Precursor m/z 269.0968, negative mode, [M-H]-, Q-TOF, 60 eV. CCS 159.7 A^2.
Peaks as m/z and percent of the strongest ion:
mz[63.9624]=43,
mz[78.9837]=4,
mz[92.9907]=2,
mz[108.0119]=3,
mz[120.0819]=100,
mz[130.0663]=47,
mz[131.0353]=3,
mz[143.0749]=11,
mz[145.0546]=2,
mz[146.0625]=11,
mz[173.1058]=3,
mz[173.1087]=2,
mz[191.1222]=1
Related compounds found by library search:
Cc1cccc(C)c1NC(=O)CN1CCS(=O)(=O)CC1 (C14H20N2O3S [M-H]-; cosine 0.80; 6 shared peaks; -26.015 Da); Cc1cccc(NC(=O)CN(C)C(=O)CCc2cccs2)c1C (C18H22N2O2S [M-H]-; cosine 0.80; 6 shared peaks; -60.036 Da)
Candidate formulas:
C12H18N2O3S (+1.0 ppm), C15H14F4 (+3.4 ppm), C13H11FN6 (+4.3 ppm), C9H17ClF2N4O (-6.7 ppm); 29 CHNOPSFCl formulas within 10 ppm
Determine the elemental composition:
C12H18N2O3S
Which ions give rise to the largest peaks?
130.0663 C9H8N-; 120.0819 C8H10N-; 63.9624 O2S-
What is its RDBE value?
5
In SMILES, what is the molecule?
Cc1cccc(C)c1NC(=O)CN(C)S(C)(=O)=O
